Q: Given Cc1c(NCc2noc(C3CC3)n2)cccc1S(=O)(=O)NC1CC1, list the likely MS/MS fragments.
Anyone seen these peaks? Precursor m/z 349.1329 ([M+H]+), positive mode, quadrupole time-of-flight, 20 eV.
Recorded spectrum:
(120.0812, 9.9), (144.0709, 4.2), (146.0903, 2.8), (160.0918, 10.5), (175.1236, 4.1), (228.1137, 27.8), (229.1212, 51.4), (239.0854, 100.0), (281.1078, 2.4)
Collision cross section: 183.2
